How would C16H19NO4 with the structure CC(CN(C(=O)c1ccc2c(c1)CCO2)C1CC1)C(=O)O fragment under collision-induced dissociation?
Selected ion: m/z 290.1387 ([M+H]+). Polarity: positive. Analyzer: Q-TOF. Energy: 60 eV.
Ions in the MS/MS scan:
<peaks>
147.0455[857] (C9H7O2+)
119.0499[465] (C8H7O+)
91.0549[999] (C7H7+)
</peaks>
